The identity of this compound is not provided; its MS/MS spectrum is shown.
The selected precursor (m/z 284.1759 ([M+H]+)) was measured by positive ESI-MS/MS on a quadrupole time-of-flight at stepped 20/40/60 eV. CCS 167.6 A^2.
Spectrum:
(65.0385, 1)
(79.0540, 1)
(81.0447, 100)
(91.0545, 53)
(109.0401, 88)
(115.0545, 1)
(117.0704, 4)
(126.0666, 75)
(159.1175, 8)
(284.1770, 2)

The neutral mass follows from [M+H]+ as 284.1759 - 1.0073 = 283.1686 Da.
Searched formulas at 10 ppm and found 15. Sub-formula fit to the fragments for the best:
C17H21N3O +0.6 ppm, 70%
C14H22FN3O2 -3.5 ppm, 70%
C15H26NO2P -5.3 ppm, 20%
C10H18FN9 +6.0 ppm, 21%
Result: C17H21N3O (+0.6 ppm, RDBE 9). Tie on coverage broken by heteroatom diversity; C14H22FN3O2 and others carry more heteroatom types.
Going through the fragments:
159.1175 C12H15+, loss of C5H7N3O
126.0666 C5H8N3O+, loss of C12H14
117.0704 C9H9+, loss of C8H13N3O
109.0401 C5H5N2O+, loss of C12H17N
91.0545 C7H7+, loss of C10H15N3O; benzyl/tropylium
81.0447 C4H5N2+, loss of C13H17NO
Candidate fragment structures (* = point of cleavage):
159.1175 *C1(Cc2ccccc2)CCCC1
126.0666 *NC(=O)Cc1ccn[nH]1
109.0401 *C(=O)Cc1ccn[nH]1
91.0545 *Cc1ccccc1
So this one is N-(1-benzylcyclopentyl)-2-(1H-pyrazol-5-yl)acetamide, C17H21N3O, with SMILES O=C(Cc1ccn[nH]1)NC1(Cc2ccccc2)CCCC1.
